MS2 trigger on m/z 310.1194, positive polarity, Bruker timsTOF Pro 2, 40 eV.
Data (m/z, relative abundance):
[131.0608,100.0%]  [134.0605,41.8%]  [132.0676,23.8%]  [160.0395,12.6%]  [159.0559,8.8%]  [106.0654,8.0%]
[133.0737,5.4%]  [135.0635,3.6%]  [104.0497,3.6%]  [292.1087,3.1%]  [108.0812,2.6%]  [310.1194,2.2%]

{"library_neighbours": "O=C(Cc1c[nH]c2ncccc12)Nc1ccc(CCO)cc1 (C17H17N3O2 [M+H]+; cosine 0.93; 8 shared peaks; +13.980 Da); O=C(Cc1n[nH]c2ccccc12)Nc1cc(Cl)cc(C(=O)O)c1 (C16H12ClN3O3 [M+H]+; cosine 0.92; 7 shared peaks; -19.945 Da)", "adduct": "[M+H]+", "neutral_mass": "309.1113", "formula": "C17H15N3O3", "groups": "carboxylic acid, amide, benzene ring, pyridine", "smiles": "Cc1cc(NC(=O)Cc2c[nH]c3ncccc23)ccc1C(=O)O"}
